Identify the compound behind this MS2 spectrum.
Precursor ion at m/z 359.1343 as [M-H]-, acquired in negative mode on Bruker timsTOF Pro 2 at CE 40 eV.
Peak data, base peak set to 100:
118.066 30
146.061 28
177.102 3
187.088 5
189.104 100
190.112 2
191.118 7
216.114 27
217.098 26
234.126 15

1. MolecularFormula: C15H19F3N4O3
2. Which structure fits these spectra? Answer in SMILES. CCNC(=O)c1ccc(C)c(NCC(=O)NC(=O)NCC(F)(F)F)c1
